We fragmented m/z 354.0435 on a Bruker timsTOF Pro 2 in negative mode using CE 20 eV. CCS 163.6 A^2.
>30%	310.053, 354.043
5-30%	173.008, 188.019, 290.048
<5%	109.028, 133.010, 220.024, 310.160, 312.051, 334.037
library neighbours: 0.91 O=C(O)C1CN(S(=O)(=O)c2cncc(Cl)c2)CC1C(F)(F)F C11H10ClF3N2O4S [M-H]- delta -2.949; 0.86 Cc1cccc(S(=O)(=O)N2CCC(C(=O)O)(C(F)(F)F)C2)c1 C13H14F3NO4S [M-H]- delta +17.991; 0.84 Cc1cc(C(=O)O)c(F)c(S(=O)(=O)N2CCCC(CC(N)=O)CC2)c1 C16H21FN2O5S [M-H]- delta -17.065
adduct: [M-H]-
formula: C13H13F4NO4S
fragments: 310.053 C12H12F4NO2S-; 188.019 C7H7FNO2S-; 173.008 C7H6FO2S-; 133.010 C5H3F2O2-; 109.028 C4H4F3-
neutral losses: CO2 (carbon dioxide) to 310.053
smiles: FC(F)(F)C1CN(S(=O)(=O)c2cc(C)cc(F)c2)CC1C(=O)O
name: (3S,4S)-1-(3-fluoro-5-methylbenzenesulfonyl)-4-(trifluoromethyl)pyrrolidine-3-carboxylic acid
